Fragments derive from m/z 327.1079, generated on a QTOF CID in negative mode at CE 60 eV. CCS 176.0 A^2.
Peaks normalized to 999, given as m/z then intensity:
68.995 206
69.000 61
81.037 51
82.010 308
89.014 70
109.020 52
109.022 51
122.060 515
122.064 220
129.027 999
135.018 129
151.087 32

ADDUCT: [M-H]-
FORMULA: C14H15F3N4O2
SMILES: Cc1cc(C)c(CNC(=O)Cn2ccc(C(F)(F)F)n2)c(=O)[nH]1
